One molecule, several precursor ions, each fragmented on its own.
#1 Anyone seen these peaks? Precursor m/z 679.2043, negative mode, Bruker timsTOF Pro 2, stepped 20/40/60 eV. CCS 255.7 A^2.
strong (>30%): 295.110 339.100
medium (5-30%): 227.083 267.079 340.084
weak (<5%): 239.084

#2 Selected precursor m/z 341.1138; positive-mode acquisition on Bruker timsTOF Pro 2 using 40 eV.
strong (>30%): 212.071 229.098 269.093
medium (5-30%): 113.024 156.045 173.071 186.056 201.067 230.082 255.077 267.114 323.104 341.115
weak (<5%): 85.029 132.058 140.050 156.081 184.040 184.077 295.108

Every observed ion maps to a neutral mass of 340.1058 from 679.2043 as [2M-H]-, 340.1065 from 341.1138 as [M+H]+.
{"formula": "C18H16N2O5", "fragments": "from the [M+H]+ precursor, 269.093 C15H13N2O3+; 255.077 C14H11N2O3+; 229.098 C13H13N2O2+; 212.071 C13H10NO2+; 173.071 C10H9N2O+", "smiles": "O=C(O)C1CC1C(=O)Nc1cccc(-c2ccc3c(c2)OCCO3)n1"}
